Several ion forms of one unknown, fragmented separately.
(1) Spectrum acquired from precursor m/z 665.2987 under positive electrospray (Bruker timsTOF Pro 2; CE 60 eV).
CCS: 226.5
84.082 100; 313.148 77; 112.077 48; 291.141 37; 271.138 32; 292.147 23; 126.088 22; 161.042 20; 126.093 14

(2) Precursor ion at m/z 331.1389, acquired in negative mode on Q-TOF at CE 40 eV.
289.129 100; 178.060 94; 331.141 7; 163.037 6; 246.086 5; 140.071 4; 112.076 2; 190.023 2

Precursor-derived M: 332.1457 from 665.2987 as [2M+H]+; 332.1462 from 331.1389 as [M-H]-.
Write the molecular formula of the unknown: C14H19F3N4O2. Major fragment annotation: from the [2M+H]+ precursor, 126.093 C7H12NO+; 112.077 C6H10NO+; 84.082 C5H10N+. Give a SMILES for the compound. CC(=O)N1CCC(C)(C(=O)Nc2c(C)c(C(F)(F)F)nn2C)C1. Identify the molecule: 1-acetyl-N-[1,4-dimethyl-3-(trifluoromethyl)-1H-pyrazol-5-yl]-3-methylpyrrolidine-3-carboxamide.
